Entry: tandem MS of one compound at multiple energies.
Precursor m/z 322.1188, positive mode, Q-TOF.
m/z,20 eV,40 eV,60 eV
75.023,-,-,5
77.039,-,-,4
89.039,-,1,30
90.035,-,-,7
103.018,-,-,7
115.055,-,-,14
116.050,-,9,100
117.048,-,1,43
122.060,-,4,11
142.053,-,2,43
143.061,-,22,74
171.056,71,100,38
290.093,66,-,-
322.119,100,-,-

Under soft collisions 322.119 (C18H16N3O3+) leads; under hard collisions 116.050 (C8H6N+) leads.
The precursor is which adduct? [M+H]+
What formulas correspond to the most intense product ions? 290.093 C17H12N3O2+; 171.056 C10H7N2O+; 143.061 C9H7N2+; 142.053 C9H6N2+; 122.060 C7H8NO+; 116.050 C8H6N+; 89.039 C7H5+
Predicted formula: C18H15N3O3
Deduced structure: c1cc(NC(=O)c2ccc(-n3cccn3)cc2)ccc1C(=O)OC
